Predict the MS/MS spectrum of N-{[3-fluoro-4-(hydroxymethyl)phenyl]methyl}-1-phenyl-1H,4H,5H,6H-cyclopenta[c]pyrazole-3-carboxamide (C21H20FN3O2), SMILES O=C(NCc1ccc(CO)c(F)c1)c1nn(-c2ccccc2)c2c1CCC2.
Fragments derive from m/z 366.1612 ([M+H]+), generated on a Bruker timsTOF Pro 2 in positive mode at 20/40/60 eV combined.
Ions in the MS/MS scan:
211.0878 (Intensität 100),
366.1617 (Intensität 19) "C21H21FN3O2+",
139.0565 (Intensität 8) "C8H8FO+",
111.0615 (Intensität 7) "C7H8F+",
117.0583 (Intensität 6),
109.0457 (Intensität 6) "C7H6F+",
323.1565 (Intensität 5),
91.0554 (Intensität 4),
138.0722 (Intensität 4) "C8H9FN+",
155.0615 (Intensität 3),
226.0984 (Intensität 3),
228.1141 (Intensität 3)
